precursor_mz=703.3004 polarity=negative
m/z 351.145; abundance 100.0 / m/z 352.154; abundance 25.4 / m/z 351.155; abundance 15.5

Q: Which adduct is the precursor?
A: [2M-H]-
Q: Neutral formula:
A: C19H20N4O3
Q: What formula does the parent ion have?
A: C38H39N8O6-
Q: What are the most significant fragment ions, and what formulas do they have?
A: 351.145 C19H19N4O3-
Q: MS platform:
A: Bruker timsTOF Pro 2
Q: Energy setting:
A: 40 eV
Q: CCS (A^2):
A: 268.4
